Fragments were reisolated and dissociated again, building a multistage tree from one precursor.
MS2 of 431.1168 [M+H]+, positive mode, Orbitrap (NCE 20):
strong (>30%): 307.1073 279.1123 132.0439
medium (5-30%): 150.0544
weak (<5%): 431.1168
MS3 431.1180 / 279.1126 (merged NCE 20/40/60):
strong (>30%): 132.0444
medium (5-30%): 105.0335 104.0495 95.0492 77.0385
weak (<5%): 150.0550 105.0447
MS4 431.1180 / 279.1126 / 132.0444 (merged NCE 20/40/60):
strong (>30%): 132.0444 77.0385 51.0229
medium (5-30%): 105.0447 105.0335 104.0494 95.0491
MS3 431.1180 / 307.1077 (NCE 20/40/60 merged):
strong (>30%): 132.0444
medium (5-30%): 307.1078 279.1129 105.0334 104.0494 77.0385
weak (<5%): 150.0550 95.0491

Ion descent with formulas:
C23H19N4O3S+, minus C6H4N2OS gives C17H15N2O2+
formula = C23H18N4O3S
smiles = Cc1ccc(C)c(-n2c(=O)c3ccccc3n(Cc3nc(-c4cccs4)no3)c2=O)c1
